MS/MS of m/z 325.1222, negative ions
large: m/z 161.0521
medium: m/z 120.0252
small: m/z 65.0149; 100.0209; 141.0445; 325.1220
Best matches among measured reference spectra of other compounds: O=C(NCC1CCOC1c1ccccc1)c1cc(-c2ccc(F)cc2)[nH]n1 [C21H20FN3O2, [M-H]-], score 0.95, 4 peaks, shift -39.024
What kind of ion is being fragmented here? [M-H]-
Formula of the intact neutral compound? C16H15FN6O
Detected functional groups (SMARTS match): amide, benzene ring, pyrazole, aryl fluoride
SMILES: c1cc(F)ccc1-c1cc(C(=O)NCc2nnc3n2CCC3)n[nH]1
Instrument: Bruker timsTOF Pro 2
CE: 40 eV
CCS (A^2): 181.5
